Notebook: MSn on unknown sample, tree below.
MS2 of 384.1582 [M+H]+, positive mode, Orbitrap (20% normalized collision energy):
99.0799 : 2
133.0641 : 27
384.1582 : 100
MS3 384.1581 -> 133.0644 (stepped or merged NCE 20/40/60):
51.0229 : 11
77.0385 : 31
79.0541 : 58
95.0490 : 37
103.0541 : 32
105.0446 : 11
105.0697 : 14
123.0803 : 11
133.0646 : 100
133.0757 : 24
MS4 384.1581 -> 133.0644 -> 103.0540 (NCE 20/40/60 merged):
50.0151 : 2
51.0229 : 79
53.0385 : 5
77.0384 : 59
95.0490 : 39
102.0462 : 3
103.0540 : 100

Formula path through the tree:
C20H23ClN5O+ -(C11H14ClN5)-> C9H9O+ -(CH2O)-> C8H7+
Formula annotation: C20H22ClN5O. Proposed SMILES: CCc1ccc(C(=O)N2CCCN(c3nnc4ccc(Cl)cn34)CC2)cc1. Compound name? 1-{6-CHLORO-[1,2,4]TRIAZOLO[4,3-A]PYRIDIN-3-YL}-4-(4-ETHYLBENZOYL)-1,4-DIAZEPANE.
